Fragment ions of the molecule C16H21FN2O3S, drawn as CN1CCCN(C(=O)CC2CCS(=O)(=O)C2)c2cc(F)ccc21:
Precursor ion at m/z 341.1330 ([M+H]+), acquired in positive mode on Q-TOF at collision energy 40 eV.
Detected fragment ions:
mz,intensity
181.114,999
133.032,857
161.027,481
166.091,372
180.106,241
153.083,225
247.125,208
179.098,97
151.067,90
69.070,61
135.027,56
67.054,48
Ion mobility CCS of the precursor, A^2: 170.7
